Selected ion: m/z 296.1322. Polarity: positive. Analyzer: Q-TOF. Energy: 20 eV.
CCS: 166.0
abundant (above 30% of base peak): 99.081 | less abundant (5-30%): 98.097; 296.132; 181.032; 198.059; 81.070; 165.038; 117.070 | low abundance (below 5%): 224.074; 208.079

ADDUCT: [M+H]+
NEUTRAL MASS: 295.1242
PRECURSOR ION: C15H22NO3S+
FRAGMENTS: 224.074 C11H14NO2S+, 198.059 C9H12NO2S+, 181.032 C9H9O2S+, 165.038 C9H9OS+, 117.070 C9H9+, 99.081 C6H11O+, 98.097 C6H12N+, 81.070 C6H9+
FORMULA: C15H21NO3S
RDBE: 6
GROUPS: sulfonamide; benzene ring
SMILES: CC(NS(=O)(=O)c1ccc2c(c1)CCC2)C1CCCO1
